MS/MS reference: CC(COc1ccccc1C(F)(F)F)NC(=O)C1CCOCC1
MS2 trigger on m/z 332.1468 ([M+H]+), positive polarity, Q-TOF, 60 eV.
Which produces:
67.055 74, 68.050 33, 82.065 14, 85.065 23, 94.066 31, 95.030 43
95.050 34, 105.070 32, 112.077 39, 115.055 41, 117.071 13, 120.045 25
123.025 19, 127.036 29, 132.081 18, 133.065 29, 143.031 100, 160.076 50
170.119 12, 180.083 47
